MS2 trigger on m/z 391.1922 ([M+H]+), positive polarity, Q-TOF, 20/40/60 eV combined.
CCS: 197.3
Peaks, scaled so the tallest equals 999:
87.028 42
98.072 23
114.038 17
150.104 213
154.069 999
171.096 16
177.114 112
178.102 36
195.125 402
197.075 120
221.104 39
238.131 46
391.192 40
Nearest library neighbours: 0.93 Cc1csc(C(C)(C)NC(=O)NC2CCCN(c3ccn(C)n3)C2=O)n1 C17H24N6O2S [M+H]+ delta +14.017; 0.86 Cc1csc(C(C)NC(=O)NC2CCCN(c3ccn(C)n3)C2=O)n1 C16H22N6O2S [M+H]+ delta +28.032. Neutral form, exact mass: 390.1838. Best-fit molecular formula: C18H26N6O2S. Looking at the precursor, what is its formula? C18H27N6O2S+. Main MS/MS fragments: 195.125 C9H15N4O+, 154.069 C8H12NS+, 150.104 C8H12N3+. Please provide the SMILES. c1(C)nc(C(C)(C)NC(=O)NC2CCCN(c3ccn(C)n3)C2=O)sc1C.
